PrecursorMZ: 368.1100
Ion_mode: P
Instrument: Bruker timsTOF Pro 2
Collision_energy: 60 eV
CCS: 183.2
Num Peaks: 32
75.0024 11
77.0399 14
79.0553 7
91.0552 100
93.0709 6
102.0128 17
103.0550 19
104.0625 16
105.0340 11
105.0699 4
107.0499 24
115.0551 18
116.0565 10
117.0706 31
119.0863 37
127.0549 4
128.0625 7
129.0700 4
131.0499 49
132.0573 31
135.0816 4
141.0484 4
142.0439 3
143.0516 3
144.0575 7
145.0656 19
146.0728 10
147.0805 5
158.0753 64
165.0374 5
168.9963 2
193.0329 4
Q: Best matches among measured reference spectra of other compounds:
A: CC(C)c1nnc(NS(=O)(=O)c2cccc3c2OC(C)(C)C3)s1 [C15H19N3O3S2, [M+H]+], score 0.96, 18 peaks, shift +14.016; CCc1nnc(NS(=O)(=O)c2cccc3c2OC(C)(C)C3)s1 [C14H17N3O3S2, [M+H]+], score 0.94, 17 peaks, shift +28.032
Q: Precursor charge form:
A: [M+H]+
Q: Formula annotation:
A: C16H21N3O3S2
Q: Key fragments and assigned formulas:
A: 158.0753 C6H12N3S+, 131.0499 C9H7O+, 91.0552 C7H7+
Q: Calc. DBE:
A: 8
Q: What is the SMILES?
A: C(C)(C)(C)c1nnc(NS(=O)(=O)c2cccc3c2OC(C)(C)C3)s1
